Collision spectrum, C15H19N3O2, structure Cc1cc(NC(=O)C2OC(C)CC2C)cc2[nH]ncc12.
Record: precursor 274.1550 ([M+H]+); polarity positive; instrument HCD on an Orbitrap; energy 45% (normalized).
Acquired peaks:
43.018 54 C2H3O+
55.054 3 C4H7+
81.070 6 C6H9+
99.080 21 C6H11O+
131.060 6 C8H7N2+
133.063 5 C7H7N3+
146.071 13 C8H8N3+
148.087 100 C8H10N3+
149.071 5
158.071 3 C9H8N3+
174.066 21 C9H8N3O+
274.155 10 C15H20N3O2+
